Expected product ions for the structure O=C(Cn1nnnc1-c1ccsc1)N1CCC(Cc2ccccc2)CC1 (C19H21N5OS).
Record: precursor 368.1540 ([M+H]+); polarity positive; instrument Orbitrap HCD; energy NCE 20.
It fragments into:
MZ  RelativeIntensity %
216.138  100
368.154  77
174.128  56
202.123  18
325.137  17
188.143  11
259.155  11
203.155  6
